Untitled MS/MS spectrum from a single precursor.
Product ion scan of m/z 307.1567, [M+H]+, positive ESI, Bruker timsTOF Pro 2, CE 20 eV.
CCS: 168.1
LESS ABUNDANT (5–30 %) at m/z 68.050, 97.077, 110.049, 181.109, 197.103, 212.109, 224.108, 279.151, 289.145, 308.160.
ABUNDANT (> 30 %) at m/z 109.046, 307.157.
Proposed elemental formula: C15H19FN4O2. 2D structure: Cn1cc(CN(CCCC(=O)O)Cc2ccc(F)cc2)nn1.
